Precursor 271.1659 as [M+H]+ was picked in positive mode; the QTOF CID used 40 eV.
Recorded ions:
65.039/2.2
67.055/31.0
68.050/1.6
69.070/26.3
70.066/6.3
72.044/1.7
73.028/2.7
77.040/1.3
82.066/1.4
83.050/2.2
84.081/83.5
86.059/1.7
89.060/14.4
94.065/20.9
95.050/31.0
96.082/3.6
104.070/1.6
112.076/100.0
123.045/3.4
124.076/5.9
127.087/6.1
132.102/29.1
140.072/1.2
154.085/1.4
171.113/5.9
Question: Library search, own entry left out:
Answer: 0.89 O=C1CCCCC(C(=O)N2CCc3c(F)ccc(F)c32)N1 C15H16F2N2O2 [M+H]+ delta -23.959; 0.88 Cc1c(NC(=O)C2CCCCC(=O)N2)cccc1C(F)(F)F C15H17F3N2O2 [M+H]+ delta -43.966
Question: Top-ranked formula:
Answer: C13H22N2O4
Question: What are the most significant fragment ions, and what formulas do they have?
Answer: 132.102 C6H14NO2+, 112.076 C6H10NO+, 95.050 C6H7O+, 94.065 C6H8N+, 89.060 C4H9O2+, 84.081 C5H10N+, 69.070 C5H9+, 67.055 C5H7+
Question: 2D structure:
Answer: C1CCCC(=O)NC1C(=O)N(C)CCC(=O)OCC
